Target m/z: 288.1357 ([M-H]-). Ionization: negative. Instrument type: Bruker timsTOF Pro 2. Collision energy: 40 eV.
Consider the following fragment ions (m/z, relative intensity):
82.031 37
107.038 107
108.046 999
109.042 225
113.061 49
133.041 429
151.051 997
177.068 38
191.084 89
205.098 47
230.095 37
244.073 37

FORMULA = C15H19N3O3
SMILES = CCC(NC(=O)c1cncc(C)c1O)c1c(C)noc1C
NAME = N-[1-(3,5-dimethyl-1,2-oxazol-4-yl)propyl]-4-hydroxy-5-methylpyridine-3-carboxamide
